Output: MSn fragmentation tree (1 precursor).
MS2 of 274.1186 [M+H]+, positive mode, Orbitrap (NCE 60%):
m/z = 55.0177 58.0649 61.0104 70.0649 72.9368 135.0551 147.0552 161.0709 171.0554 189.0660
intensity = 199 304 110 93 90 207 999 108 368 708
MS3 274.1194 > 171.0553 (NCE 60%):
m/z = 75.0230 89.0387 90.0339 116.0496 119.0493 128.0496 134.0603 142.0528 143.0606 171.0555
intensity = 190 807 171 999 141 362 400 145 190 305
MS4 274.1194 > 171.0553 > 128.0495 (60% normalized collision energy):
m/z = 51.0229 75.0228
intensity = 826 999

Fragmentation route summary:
C14H16N3O3+ -(C4H9NO2)-> C10H7N2O+ -(CHNO)-> C9H6N+
1. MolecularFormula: C14H15N3O3
2. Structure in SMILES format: C1(=O)N(c2ccc3c(c2)NC(=O)CC3)C(=O)C(C)N1C
